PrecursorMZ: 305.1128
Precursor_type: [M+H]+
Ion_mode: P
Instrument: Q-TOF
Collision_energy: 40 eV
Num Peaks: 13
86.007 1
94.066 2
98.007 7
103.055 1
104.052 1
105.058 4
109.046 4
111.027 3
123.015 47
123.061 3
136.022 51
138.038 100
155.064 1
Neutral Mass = 304.1046
Formula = C16H17FN2OS
Fragments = 109.046 C7H6F+
Smiles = O=C(CCc1ccc(F)cc1)NC(c1nccs1)C1CC1
